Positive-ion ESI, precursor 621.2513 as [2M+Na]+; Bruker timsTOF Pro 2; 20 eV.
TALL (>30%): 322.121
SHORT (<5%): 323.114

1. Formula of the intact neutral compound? C13H21N3O3S
2. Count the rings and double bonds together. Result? 5
